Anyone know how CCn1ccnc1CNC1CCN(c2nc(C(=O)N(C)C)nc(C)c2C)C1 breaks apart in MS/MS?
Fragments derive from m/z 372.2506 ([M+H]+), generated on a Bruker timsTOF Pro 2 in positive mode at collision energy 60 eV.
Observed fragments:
|m/z (Th)|norm. int.|
|-----|-----|
|175.099|999|
|109.077|777|
|81.046|432|
|134.074|132|
|133.077|89|
|148.088|82|
|174.104|57|
|146.073|52|
|97.077|46|
|207.125|38|
|276.183|33|
|158.073|32|
|122.072|29|
|150.104|28|
|93.045|28|
|121.077|28|
|157.077|26|
|219.125|22|
|105.045|22|
|203.130|21|
CCS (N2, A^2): 191.6
